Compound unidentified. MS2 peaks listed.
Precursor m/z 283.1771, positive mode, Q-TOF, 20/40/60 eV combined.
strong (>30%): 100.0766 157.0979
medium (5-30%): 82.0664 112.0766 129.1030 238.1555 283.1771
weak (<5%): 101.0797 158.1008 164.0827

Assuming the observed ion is [M+H]+, M is 283.1771 - 1.0073 = 282.1698 Da.
10 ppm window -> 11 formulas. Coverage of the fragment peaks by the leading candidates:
C10H23FN4O4 -1.8 ppm, 59%
C13H22N4O3 +2.2 ppm, 97%
C11H27N2O4P -3.6 ppm, 60%
C8H23ClN8O +5.3 ppm, 59%
C10H26N4O3S -9.7 ppm, 54%
The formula C13H22N4O3 best accounts for the observed fragments, at +2.2 ppm and RDBE 5.
What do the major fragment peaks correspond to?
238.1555 C12H20N3O2+, loss of formamide (or NH3 + CO) (CH3NO)
164.0827 C8H10N3O+, loss of C5H13NO2
157.0979 C7H13N2O2+, loss of C6H10N2O
129.1030 C6H13N2O+, loss of C7H10N2O2
112.0766 C6H10NO+, loss of C7H13N3O2
100.0766 C5H10NO+, loss of C8H13N3O2; methylene-morpholinium
82.0664 C5H8N+, loss of C8H15N3O3
Suggested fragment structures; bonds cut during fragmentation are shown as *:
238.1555 *C1C(C)OCCN1Cc1noc(C(C)(C)C)n1
164.0827 *CN(*)Cc1noc(C(C)(C)C)n1
157.0979 *CN1CCOC(C)C1C(N)=O
112.0766 *CN1CCOC(C)C1*
In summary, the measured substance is CC1OCCN(Cc2noc(C(C)(C)C)n2)C1C(N)=O, of composition C13H22N4O3.
